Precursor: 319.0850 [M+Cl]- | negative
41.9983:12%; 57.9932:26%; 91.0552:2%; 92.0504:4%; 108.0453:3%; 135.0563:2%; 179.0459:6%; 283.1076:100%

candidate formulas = C8H20N4O5S (+0.6 ppm), C12H20F3O2P (+1.0 ppm), C16H16N2O3 (-1.7 ppm), C7H18FN6O3P (-2.1 ppm); 16 CHNOPSFCl formulas within 5 ppm
formula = C16H16N2O3
precursor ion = C16H16ClN2O3-
neutral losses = ClH (hydrogen chloride) to 283.1076
diagnostic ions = 41.9983 = cyanate
rdbe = 10
class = Benzenoids > Benzene and substituted derivatives > Benzoic acids and derivatives
smiles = O=C(NO)c1cccc(C(=O)NCCc2ccccc2)c1
instrument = Orbitrap ID-X, MSn scans merged into one pseudo-MS2
collision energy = NCE 15/20/40/60 merged
